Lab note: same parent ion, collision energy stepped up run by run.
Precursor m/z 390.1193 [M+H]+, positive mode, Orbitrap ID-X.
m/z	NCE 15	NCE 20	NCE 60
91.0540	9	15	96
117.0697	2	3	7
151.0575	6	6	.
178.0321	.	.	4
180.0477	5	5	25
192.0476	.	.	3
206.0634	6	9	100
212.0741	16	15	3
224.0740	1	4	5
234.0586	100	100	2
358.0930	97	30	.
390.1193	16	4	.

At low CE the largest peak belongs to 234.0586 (C12H12NO2S+); by high CE, 206.0634 (C11H12NOS+) is largest.
Assign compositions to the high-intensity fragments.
358.0930 C19H20NO2S2+, 234.0586 C12H12NO2S+, 212.0741 C10H14NO2S+, 206.0634 C11H12NOS+, 180.0477 C9H10NOS+, 91.0540 C7H7+
MolecularFormula:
C20H23NO3S2
Elucidated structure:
c1ccccc1CSC(C)C(=O)Nc1sc2c(c1C(=O)OC)CCCC2
